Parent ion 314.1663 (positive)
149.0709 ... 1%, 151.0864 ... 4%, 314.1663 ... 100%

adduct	[M+H]+
candidate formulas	C18H20FN3O (-0.1 ppm), C10H22ClF2N7 (-1.0 ppm), C9H23N5O7 (-2.3 ppm), C21H19N3 (+3.6 ppm); 13 CHNOPSFCl formulas within 5 ppm
formula	C18H20FN3O
fragments	151.0864 C8H11N2O+
smiles	CN(C)c1ccc(C(=O)N2CCC(c3ccccc3F)C2)cn1
instrument	Orbitrap ID-X
collision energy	NCE 20%
